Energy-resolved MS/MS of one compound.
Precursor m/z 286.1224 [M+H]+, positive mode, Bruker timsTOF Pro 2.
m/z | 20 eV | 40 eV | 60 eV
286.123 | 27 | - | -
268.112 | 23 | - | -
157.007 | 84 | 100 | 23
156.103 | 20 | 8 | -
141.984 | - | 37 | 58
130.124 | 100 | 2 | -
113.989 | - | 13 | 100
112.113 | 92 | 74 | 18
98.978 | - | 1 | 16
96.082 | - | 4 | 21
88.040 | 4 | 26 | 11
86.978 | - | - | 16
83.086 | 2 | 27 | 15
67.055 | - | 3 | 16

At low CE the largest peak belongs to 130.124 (C7H16NO+); by high CE, 113.989 (C3H2N2OS+) is largest.
FRAGMENTS: 268.112 C12H18N3O2S+, 157.007 C5H5N2O2S+, 156.103 C8H14NO2+, 141.984 C4H2N2O2S+, 130.124 C7H16NO+, 113.989 C3H2N2OS+, 112.113 C7H14N+, 98.978 C3HNOS+
FORMULA: C12H19N3O3S
SMILES: COc1cnc(NC(=O)N2CCCC(C)(O)CC2)s1
